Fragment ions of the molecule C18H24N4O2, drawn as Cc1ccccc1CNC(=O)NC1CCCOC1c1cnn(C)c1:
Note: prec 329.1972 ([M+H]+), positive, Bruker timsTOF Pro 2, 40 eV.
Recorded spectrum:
x: [165.103, 164.119, 137.072, 109.077, 105.070, 95.061, 83.050]
intensity: [100, 10, 25, 7, 21, 46, 6]
ann: ["C9H13N2O+", "C9H14N3+", "C7H9N2O+", "C6H9N2+", "C8H9+", "C5H7N2+", "C5H7O+"]
Ion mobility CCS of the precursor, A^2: 169.8
